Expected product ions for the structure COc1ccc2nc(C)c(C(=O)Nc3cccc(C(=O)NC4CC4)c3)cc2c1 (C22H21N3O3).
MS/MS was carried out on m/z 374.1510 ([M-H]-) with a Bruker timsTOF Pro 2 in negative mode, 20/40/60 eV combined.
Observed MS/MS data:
118.030 22 C7H4NO-
157.053 48 C10H7NO-
174.163 4
201.065 28
276.086 9
276.092 14 C17H12N2O2-
374.151 100 C22H20N3O3-
Ion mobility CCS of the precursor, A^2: 207.4
